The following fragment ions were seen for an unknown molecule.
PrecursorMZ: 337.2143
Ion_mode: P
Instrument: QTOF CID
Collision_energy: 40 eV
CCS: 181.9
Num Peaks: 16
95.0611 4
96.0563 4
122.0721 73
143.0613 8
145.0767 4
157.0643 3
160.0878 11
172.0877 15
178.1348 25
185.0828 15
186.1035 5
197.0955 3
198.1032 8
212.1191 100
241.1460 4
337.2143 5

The [M+H]+ assignment implies a neutral mass of 337.2143 - 1.0073 = 336.2070 Da.
Mass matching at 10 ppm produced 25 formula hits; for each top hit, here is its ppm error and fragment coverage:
C16H25FN6O -1.1 ppm, 55%
C18H28F4O -1.8 ppm, 48%
C19H24N6 +2.3 ppm, 100%
C11H28N8O2S +4.3 ppm, 44%
C16H28N6S -7.7 ppm, 54%
Preferred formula C19H24N6 -- +2.3 ppm, RDBE 11, strongest fragment support.
Candidate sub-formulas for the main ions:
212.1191 C13H14N3+, loss of C6H11N3
178.1348 C10H16N3+, loss of C9H9N3
172.0877 C10H10N3+, loss of C9H15N3
160.0878 C9H10N3+, loss of C10H15N3
122.0721 C6H8N3+, loss of C13H17N3
Which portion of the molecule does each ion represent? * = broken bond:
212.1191 *C1CCCN1c1ncnc2c(C)cccc12
178.1348 *CCCC(*)c1nncn1CC(C)C
172.0877 *CN(*)c1ncnc2c(C)cccc12
160.0878 *N(*)c1ncnc2c(C)cccc12
Match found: C19H24N6 / Cc1cccc2c(N3CCCC3c3nncn3CC(C)C)ncnc12
